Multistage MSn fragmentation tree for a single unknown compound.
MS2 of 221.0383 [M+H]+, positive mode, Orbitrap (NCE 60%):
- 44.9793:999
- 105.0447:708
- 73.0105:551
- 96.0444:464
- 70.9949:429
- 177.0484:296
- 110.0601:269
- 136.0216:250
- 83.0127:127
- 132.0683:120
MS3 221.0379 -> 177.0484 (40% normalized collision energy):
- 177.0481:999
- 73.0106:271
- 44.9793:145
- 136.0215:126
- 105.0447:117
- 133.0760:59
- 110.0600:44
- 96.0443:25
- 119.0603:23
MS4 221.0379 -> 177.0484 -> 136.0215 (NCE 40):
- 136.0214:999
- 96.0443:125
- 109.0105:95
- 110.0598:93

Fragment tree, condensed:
C10H9N2O2S+ -(CO2)-> C9H9N2S+ -(C2H3N)-> C7H6NS+
FORMULA: C10H8N2O2S
SMILES: Cc1nc(-c2ccccn2)sc1C(=O)O
